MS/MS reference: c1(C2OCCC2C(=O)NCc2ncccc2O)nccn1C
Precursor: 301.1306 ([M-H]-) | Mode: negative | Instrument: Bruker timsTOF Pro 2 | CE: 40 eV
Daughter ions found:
80.0384 : 37 (C4H4N2-)
81.0458 : 48 (C4H5N2-)
84.0456 : 449 (C4H6NO-)
94.0296 : 79 (C5H4NO-)
106.0540 : 84 (C6H6N2-)
107.0377 : 126
121.0767 : 282 (C7H9N2-)
123.0563 : 717 (C6H7N2O-)
147.0568 : 196 (C8H7N2O-)
164.0836 : 911 (C8H10N3O-)
166.0623 : 1000 (C7H8N3O2-)
194.0944 : 238 (C9H12N3O2-)
